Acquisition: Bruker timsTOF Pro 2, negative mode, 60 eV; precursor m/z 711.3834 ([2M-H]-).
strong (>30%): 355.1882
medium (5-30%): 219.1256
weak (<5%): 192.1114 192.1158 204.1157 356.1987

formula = C18H24N6O2
precursor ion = C36H47N12O4-
smiles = COCc1n[nH]c(C2CN(C(=O)c3cc(C)nc(C)n3)CC2C2CC2)n1
